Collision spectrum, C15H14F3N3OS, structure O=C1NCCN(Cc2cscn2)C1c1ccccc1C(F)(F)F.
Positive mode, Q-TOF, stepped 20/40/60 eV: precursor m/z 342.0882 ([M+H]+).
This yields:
70.9959 / 12
98.0063 / 97 (C4H4NS+)
141.0484 / 40 (C6H9N2S+)
148.0561 / 6
149.0536 / 7
159.0421 / 6 (C8H6F3+)
167.0494 / 9
168.0519 / 17
175.0673 / 7
184.0640 / 7
195.0735 / 9
204.0700 / 12 (C11H9FN2O+)
224.0761 / 66 (C11H10F2N2O+)
244.0825 / 63
271.0517 / 8 (C12H10F3N2S+)
282.0702 / 11 (C15H12N3OS+)
302.0763 / 15 (C15H13FN3OS+)
314.0941 / 100 (C14H15F3N3S+)
324.0785 / 6 (C15H13F3N3S+)
342.0888 / 39 (C15H15F3N3OS+)
Collision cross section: 168.1
